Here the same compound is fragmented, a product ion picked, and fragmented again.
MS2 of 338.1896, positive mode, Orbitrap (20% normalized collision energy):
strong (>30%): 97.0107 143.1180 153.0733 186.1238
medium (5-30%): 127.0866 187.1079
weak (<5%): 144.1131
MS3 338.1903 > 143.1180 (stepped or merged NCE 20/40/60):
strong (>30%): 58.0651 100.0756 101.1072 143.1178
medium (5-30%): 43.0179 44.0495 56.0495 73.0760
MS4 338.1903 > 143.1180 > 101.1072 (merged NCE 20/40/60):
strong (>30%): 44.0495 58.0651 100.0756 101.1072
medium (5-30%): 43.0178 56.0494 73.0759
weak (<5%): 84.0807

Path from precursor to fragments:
C17H28N3O2S+ -(C10H13NOS)-> C7H15N2O+ -(C2H2O)-> C5H13N2+
So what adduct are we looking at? [M+H]+. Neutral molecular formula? C17H27N3O2S. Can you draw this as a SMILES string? CC(=O)N1CCCN(C(=O)NC(CC(C)C)c2cccs2)CC1.
